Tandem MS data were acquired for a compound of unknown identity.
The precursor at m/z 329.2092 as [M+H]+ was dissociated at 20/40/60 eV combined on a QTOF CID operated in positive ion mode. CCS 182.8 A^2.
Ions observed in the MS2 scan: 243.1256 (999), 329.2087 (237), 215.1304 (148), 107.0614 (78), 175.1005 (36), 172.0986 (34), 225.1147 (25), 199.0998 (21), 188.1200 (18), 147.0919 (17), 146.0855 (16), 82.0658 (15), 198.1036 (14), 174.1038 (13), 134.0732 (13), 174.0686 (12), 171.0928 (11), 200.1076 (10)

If [M+H]+ is correct, the neutral compound is 329.2092 - 1.0073 = 328.2019 Da.
25 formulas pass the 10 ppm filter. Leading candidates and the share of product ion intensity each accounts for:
C17H24N6O +2.3 ppm, 100%
C17H32N2S2 +3.8 ppm, 74%
C9H28N8O3S +4.3 ppm, 85%
C16H28N2O5 +6.4 ppm, 90%
C14H30F2N2O2S +7.1 ppm, 83%
C17H24N6O is favoured by the fragmentation data (+2.3 ppm; RDBE 9).
Main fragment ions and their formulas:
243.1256 C13H15N4O+, loss of C4H10N2
215.1304 C12H15N4+, loss of C5H10N2O
175.1005 C9H11N4+, loss of C8H14N2O
107.0614 C6H7N2+, loss of C11H18N4O
Pieces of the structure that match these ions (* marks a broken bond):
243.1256 *C(=O)c1cn(-c2nc(C)cc(C)n2)nc1C(C)C
215.1304 *c1cn(-c2nc(C)cc(C)n2)nc1C(C)C
175.1005 *c1cn(-c2nc(C)cc(C)n2)nc1*
107.0614 *c1nc(C)cc(C)n1
Solution: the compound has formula C17H24N6O and SMILES Cc1cc(C)nc(-n2cc(C(=O)N3CCNCC3)c(C(C)C)n2)n1.
